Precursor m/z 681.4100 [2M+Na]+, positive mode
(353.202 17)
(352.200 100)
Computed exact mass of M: 329.2103. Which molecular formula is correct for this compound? C19H27N3O2. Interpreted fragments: 352.200 C19H27N3NaO2+. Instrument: Bruker timsTOF Pro 2. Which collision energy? stepped 20/40/60 eV. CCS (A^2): 271.2.
